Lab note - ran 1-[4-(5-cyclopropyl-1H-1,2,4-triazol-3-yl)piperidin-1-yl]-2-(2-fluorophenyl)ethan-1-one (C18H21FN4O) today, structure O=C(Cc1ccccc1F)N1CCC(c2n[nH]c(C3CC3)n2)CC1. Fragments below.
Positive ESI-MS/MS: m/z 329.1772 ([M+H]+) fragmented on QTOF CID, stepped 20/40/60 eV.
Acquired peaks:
109.0450 : 47 "C7H6F+"
110.0717 : 6 "C5H8N3+"
136.0875 : 9 "C7H10N3+"
150.1030 : 6 "C8H12N3+"
176.1190 : 13
191.1300 : 29
193.1455 : 69
329.1781 : 100 "C18H22FN4O+"
